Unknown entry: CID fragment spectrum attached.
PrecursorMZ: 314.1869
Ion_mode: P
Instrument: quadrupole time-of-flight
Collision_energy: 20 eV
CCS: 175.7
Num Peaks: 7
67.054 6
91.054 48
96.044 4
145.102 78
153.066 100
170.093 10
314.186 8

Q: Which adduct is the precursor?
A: [M+H]+
Q: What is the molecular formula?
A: C18H23N3O2
Q: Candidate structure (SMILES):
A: C1(C(NCc2cn(C)c(=O)n(C)c2=O)c2ccccc2)CCC1
